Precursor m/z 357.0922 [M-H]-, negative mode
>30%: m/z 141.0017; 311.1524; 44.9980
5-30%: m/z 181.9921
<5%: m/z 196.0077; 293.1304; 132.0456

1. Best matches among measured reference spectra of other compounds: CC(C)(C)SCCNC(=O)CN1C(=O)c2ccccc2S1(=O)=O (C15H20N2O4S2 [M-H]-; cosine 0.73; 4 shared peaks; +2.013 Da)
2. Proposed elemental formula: C18H18N2O4S
3. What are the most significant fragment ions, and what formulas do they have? 293.1304 C18H17N2O2-; 196.0077 C8H6NO3S-; 181.9921 C7H4NO3S-; 141.0017 C6H5O2S-
4. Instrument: Orbitrap ID-X
5. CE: NCE 20
